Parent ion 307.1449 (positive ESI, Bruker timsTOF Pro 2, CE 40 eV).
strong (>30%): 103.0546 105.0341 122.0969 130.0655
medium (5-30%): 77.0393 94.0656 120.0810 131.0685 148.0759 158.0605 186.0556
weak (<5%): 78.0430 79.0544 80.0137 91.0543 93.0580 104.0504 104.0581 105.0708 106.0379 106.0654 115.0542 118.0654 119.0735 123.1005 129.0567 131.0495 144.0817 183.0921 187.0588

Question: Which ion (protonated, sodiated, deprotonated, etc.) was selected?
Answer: [M+H]+
Question: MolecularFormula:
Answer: C19H18N2O2
Question: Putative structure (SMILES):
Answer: CCc1ccccc1NC(=O)Cc1cc(-c2ccccc2)on1
